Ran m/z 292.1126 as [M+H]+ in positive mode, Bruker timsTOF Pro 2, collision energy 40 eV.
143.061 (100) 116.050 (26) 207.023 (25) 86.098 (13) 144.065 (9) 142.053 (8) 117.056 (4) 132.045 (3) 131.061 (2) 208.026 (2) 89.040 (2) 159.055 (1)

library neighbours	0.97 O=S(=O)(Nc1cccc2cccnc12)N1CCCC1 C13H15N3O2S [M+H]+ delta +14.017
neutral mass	291.1041
candidate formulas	C11H15F6NO (-1.6 ppm), C22H13N (+1.8 ppm), C9H20F2NO5P (+2.1 ppm), C14H17N3O2S (+4.0 ppm), C11H18F5NS (-9.2 ppm); 39 CHNOPSFCl formulas within 10 ppm
formula	C14H17N3O2S
smiles	O=S(=O)(Nc1cnc2ccccc2c1)N1CCCCC1
